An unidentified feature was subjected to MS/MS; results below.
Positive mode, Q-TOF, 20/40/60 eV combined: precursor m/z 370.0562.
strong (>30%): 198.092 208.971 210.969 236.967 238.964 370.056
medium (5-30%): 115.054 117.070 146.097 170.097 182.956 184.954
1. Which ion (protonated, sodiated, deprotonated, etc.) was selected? [M+H]+
2. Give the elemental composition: C18H16BrN3O
3. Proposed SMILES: C(c1cc(=O)n2cc(Br)ccc2n1)N1CCc2ccccc2C1
